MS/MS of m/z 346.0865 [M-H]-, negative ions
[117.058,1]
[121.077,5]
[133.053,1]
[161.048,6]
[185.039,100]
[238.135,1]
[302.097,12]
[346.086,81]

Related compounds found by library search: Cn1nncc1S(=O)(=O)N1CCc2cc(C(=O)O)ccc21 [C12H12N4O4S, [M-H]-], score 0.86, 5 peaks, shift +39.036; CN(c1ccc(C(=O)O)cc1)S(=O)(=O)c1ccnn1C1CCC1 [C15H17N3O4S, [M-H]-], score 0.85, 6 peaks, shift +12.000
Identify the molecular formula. C16H17N3O4S
Precursor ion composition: C16H16N3O4S-
Neutral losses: CO2 (carbon dioxide) to 302.097
Structural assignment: Cn1nc(C2CC2)cc1S(=O)(=O)N1CCc2ccc(C(=O)O)cc21
Library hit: 1-[(3-cyclopropyl-1-methyl-1H-pyrazol-5-yl)sulfonyl]-2,3-dihydro-1H-indole-6-carboxylic acid
Instrument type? Bruker timsTOF Pro 2
Energy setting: 20 eV
Collision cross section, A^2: 194.0
